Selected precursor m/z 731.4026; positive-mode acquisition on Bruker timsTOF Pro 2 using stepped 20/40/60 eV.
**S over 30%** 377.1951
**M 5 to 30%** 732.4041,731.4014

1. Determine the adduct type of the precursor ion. [2M+Na]+
2. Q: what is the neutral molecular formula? C20H26N4O2
3. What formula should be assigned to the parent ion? C40H52N8NaO4+
4. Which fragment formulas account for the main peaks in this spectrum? 377.1951 C20H26N4NaO2+
